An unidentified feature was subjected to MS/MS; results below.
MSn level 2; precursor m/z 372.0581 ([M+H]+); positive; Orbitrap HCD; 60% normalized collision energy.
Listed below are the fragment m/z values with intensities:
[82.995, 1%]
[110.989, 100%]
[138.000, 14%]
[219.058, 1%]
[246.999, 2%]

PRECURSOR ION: C16H14N5O2S2+
FRAGMENTS: 138.000 C6H4NOS+
FORMULA: C16H13N5O2S2
RDBE: 13
GROUPS: amide, thiophene, pyrazole
SMILES: Cn1nccc1C(=O)NCc1ccc(-c2nc(-c3cccs3)no2)s1
NAME: 1-METHYL-N-({5-[3-(THIOPHEN-2-YL)-1,2,4-OXADIAZOL-5-YL]THIOPHEN-2-YL}METHYL)-1H-PYRAZOLE-5-CARBOXAMIDE
